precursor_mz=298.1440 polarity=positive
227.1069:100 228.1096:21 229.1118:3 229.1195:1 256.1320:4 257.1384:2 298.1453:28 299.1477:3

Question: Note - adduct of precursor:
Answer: [M+H-H2O]+
Question: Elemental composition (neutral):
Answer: C18H21NO4
Question: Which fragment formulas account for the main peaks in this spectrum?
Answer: 256.1320 C16H18NO2+; 227.1069 C15H15O2+
Question: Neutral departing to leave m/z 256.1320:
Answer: C2H2O
Question: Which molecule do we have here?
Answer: 3-{[5-(4-tert-butylphenyl)furan-2-yl]formamido}propanoic acid
Question: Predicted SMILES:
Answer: CC(C)(C)c1ccc(-c2ccc(C(=O)NCCC(=O)O)o2)cc1
Question: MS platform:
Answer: Bruker timsTOF Pro 2
Question: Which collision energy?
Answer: 20 eV
Question: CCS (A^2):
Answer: 179.8
